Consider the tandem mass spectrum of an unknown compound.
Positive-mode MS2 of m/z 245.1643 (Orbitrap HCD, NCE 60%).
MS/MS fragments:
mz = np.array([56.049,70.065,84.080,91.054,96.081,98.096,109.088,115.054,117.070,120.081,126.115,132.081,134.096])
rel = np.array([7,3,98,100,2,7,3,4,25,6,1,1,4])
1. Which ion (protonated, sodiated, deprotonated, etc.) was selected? [M+H]+
2. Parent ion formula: C15H21N2O+
3. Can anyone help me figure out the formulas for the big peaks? 134.096 C9H12N+; 120.081 C8H10N+; 117.070 C9H9+; 115.054 C9H7+; 98.096 C6H12N+; 91.054 C7H7+; 84.080 C5H10N+; 56.049 C3H6N+
4. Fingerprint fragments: 91.054 = benzyl/tropylium; 84.080 = tetrahydropyridinium (piperidine type)
5. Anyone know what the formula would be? C15H20N2O
6. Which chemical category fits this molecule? Carboxylic acids and derivatives / Amino acids, peptides, and analogues
7. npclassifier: Alkaloids; Lysine alkaloids; Quinolizidine alkaloids
8. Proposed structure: O=C1NC(Cc2ccccc2)CN2CCCCC12
9. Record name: Verruculotoxin
